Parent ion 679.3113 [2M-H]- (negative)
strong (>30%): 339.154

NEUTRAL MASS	340.1587
FORMULA	C20H21FN2O2
INSTRUMENT	Bruker timsTOF Pro 2
COLLISION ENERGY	20/40/60 eV combined
CCS	258.3
